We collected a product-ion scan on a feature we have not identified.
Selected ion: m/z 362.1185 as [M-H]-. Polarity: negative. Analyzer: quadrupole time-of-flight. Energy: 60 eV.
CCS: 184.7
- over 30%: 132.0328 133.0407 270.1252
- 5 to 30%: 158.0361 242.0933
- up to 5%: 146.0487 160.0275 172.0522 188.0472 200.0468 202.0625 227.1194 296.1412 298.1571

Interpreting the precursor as [M-H]- gives M = 362.1185 + 1.0073, i.e. 363.1258 Da.
92 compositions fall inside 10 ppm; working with C17H21N3O4S (+1.4 ppm; RDBE 9).
Observed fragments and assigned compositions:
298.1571 C17H20N3O2-, loss of sulfur dioxide (O2S)
270.1252 C15H16N3O2-, loss of C2H4O2S
242.0933 C13H12N3O2-, loss of C4H8O2S
202.0625 C10H8N3O2-, loss of C7H12O2S
188.0472 C9H6N3O2-, loss of C8H14O2S
172.0522 C9H6N3O-, loss of C8H14O3S
158.0361 C8H4N3O-, loss of C9H16O3S
133.0407 C7H5N2O-, loss of C10H15NO3S
132.0328 C7H4N2O-, loss of C10H16NO3S
Our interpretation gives 4-(2-oxo-2,3-dihydro-1H-1,3-benzodiazole-5-carbonyl)-1lambda6-thia-4-azaspiro[5.5]undecane-1,1-dione (C17H21N3O4S): O=C(c1ccc2[nH]c(=O)[nH]c2c1)N1CCS(=O)(=O)C2(CCCCC2)C1
